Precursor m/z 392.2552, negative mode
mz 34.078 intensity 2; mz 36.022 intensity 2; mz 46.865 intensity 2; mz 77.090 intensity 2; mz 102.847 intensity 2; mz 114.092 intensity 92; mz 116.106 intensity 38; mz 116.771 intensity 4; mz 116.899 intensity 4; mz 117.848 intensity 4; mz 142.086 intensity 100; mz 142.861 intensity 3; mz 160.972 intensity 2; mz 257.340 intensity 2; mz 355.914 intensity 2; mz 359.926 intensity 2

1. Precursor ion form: [M+HCOO]-
2. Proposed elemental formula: C20H33N3O2
3. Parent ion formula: C21H34N3O4-
4. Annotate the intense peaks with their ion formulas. 142.086 C7H12NO2-, 116.106 C6H14NO-, 114.092 C6H12NO-
5. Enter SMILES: CC(C)C(C)(CO)NC(=O)NCC1CCCN(Cc2ccccc2)C1
6. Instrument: Bruker timsTOF Pro 2
7. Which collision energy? 40 eV
8. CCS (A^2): 202.7
